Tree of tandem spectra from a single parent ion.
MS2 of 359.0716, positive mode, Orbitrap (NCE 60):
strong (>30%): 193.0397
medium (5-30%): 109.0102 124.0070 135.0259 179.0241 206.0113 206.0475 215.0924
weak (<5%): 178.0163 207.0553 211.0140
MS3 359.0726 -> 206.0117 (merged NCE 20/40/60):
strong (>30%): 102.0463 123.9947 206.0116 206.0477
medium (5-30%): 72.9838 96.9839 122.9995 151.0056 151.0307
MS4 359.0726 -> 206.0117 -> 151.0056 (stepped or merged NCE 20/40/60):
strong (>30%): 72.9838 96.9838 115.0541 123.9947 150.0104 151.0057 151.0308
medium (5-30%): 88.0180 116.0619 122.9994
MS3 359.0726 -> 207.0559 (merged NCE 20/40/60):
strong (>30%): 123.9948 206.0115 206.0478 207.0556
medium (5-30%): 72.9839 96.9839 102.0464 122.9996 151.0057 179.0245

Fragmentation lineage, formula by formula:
C17H16ClN4OS+ -(C8H11NS)-> C9H5ClN3O+ -(C2HNO)-> C7H4ClN2+
Adduct	[M+H]+
Formula	C17H15ClN4OS
Smiles	c1(C(=O)NCCSc2ccccc2)cc(-n2cnnc2)ccc1Cl
